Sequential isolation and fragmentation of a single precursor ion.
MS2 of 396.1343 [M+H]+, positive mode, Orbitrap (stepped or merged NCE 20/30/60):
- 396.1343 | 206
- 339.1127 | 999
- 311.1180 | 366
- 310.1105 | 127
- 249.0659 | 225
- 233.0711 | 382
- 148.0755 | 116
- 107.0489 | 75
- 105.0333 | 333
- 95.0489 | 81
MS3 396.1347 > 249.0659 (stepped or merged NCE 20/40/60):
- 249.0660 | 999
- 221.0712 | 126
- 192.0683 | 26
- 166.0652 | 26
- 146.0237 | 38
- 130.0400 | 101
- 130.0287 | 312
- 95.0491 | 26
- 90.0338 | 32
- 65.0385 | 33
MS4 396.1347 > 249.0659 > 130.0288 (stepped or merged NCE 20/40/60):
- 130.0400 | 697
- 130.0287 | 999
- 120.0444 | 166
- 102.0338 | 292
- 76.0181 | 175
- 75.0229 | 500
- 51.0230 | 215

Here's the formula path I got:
C24H18N3O3+ -(C9H9NO)-> C15H9N2O2+ -(C7H5NO)-> C8H4NO+
formula: C24H17N3O3
class: Organoheterocyclic compounds / Pyrimidodiazepines
name: (2S,3S)-6'-methyl-3-phenylspiro[oxirane-2,7'-quinazolino[3,2-a][1,4]benzodiazepine]-5',13'-dione
smiles: CN1C(=O)c2ccccc2-n2c(nc3ccccc3c2=O)C12OC2c1ccccc1
